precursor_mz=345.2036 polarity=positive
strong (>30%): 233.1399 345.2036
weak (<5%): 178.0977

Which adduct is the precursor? [M+H]+
What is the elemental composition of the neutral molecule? C17H24N6O2
Which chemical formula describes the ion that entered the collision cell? C17H25N6O2+
Top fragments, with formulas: 233.1399 C12H17N4O+, 178.0977 C9H12N3O+
Instrument: Orbitrap ID-X
Energy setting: 20% (normalized)
